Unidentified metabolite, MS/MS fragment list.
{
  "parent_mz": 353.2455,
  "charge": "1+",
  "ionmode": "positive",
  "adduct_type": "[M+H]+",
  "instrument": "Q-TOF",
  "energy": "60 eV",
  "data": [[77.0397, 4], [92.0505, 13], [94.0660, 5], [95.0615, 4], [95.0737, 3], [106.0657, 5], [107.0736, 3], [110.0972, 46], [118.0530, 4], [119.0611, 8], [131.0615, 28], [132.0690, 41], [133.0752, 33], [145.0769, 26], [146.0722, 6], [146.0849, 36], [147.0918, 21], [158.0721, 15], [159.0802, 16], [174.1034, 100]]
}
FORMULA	C20H28N6
SMILES	CN(CC1CCCN(C)C1c1ccnn1C)c1nc2ccccc2n1C
